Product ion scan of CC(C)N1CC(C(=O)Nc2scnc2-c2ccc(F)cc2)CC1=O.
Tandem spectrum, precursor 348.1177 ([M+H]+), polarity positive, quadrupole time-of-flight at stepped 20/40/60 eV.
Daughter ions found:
72.082=0.108 [C4H10N+]; 141.017=0.069; 168.028=0.154; 195.039=0.405 [C9H8FN2S+]; 217.024=0.051 [C11H6FN2S+]; 221.019=0.064 [C10H6FN2OS+]; 231.039=0.050 [C12H8FN2S+]; 249.050=0.935 [C12H10FN2OS+]; 277.045=0.530 [C13H10FN2O2S+]; 289.045=0.053 [C14H10FN2O2S+]; 306.071=0.174 [C14H13FN3O2S+]; 348.119=1.000 [C17H19FN3O2S+]
